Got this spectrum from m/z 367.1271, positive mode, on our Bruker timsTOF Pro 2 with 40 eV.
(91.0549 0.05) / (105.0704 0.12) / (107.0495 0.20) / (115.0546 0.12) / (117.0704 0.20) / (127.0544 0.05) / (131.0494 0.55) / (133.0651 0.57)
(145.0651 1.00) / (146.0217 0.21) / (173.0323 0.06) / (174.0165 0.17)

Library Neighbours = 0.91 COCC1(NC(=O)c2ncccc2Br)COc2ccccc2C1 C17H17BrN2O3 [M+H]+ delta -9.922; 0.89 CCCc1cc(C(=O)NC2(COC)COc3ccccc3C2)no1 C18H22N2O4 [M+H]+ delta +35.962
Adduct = [M+H]+
Neutral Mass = 366.1191
Formula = C18H17F3N2O3
Fragments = 146.0217 C6H3F3N+, 145.0651 C10H9O+, 133.0651 C9H9O+, 131.0494 C9H7O+, 107.0495 C7H7O+
Smiles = COCC1(NC(=O)c2cccc(C(F)(F)F)n2)COc2ccccc2C1
